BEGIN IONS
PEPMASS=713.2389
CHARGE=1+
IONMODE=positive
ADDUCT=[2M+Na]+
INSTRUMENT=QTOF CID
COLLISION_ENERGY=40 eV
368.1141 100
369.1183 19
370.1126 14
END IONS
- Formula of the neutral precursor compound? C18H20ClN3O2
